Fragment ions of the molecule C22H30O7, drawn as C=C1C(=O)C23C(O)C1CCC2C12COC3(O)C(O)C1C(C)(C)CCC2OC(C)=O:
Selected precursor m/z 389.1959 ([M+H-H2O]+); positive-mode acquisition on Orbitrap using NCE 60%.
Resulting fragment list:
105.0695 100
133.0643 80
79.0538 50
91.0538 48
95.0851 39
197.0956 39
167.0855 38
103.0539 37
